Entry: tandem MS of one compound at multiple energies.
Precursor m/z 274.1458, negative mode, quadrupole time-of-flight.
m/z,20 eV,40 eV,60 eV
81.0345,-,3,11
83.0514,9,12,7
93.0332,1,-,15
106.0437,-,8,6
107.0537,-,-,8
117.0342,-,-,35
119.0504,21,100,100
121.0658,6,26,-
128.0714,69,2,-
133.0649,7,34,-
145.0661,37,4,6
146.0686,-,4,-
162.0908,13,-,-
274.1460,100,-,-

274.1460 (C16H20NO3-) rules the low-energy spectrum, and 119.0504 (C8H7O-) rules the high-energy one.
Adduct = [M-H]-
Fragments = 162.0908 C10H12NO-; 145.0661 C10H9O-; 133.0649 C9H9O-; 128.0714 C6H10NO2-; 121.0658 C8H9O-; 119.0504 C8H7O-; 117.0342 C8H5O-; 93.0332 C6H5O-
Formula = C16H21NO3
Smiles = C1(O)(C(=O)NC(C)C2COc3ccccc32)CCCC1
